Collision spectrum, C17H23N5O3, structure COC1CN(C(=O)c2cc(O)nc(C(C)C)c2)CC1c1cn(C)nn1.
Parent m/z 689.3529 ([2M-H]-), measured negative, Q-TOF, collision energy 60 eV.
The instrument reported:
- (203.0833 20) = C11H11N2O2-
- (231.1134 22) = C13H15N2O2-
- (235.1090 20) = C12H15N2O3-
- (268.1094 8)
- (269.1184 6)
- (270.1252 10)
- (284.1392 7)
- (286.1194 3)
- (300.1347 5)
- (316.1664 37)
- (344.1725 100) = C17H22N5O3-
